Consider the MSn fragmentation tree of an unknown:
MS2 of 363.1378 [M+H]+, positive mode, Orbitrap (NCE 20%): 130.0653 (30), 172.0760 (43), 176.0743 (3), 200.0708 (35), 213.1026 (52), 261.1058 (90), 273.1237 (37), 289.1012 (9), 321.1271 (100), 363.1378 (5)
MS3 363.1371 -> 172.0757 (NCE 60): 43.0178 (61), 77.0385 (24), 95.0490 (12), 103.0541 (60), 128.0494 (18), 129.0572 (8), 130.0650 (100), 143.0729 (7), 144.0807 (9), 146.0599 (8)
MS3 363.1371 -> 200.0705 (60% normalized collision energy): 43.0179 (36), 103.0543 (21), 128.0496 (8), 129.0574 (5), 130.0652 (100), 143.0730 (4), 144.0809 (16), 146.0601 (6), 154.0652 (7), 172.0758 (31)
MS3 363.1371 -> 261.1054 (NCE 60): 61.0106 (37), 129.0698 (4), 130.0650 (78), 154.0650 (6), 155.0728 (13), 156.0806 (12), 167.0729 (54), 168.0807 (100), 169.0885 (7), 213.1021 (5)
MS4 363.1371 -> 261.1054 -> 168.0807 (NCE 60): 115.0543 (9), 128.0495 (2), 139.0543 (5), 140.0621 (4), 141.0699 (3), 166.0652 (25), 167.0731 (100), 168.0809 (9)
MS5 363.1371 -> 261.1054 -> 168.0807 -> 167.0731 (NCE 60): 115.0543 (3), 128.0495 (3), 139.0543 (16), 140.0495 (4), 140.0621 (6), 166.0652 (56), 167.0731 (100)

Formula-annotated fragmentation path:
C18H23N2O4S+ -(C7H13NO3S)-> C11H10NO+
C18H23N2O4S+ -(C6H13NO2S)-> C12H10NO2+
C18H23N2O4S+ -(C4H6O3)-> C14H17N2OS+
Question: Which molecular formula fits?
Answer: C18H22N2O4S
Question: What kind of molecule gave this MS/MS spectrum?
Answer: Amino acids, peptides, and analogues
Question: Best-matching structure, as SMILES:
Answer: COC(=O)C(CCSC)NC(=O)Cn1cc(C(C)=O)c2ccccc21
